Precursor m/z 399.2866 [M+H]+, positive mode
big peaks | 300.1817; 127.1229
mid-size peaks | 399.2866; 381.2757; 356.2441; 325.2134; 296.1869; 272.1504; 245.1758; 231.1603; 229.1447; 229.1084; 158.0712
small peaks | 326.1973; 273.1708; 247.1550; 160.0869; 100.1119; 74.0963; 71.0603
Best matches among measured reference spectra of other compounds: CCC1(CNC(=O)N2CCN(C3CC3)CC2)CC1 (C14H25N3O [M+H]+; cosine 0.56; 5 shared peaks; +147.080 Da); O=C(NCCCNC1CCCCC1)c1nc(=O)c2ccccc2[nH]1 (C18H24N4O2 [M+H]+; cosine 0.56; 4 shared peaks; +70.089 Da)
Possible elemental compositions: C22H34N6O (-0.2 ppm), C27H36F2 (+2.0 ppm), C21H38F4O2 (-3.7 ppm), C21H39ClN4O (-4.8 ppm); 15 CHNOPSFCl formulas within 5 ppm
Which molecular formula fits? C22H34N6O
What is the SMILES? CCN(CC)c1nc(C(=O)N2CCN(CC(C)C)CC2)nc2nc(C)cc(C)c12
What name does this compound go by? N,N-DIETHYL-5,7-DIMETHYL-2-[4-(2-METHYLPROPYL)PIPERAZINE-1-CARBONYL]PYRIDO[2,3-D]PYRIMIDIN-4-AMINE
Instrument: Orbitrap ID-X
CE: NCE 45%
